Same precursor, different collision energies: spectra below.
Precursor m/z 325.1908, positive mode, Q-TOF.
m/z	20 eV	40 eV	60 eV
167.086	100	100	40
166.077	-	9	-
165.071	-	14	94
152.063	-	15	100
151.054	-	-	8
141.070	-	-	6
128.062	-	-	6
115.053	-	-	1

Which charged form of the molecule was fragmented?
[M+H]+
What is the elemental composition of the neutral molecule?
C20H24N2O2
Report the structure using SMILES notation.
CC(C(=O)O)N1CCN(C(c2ccccc2)c2ccccc2)CC1
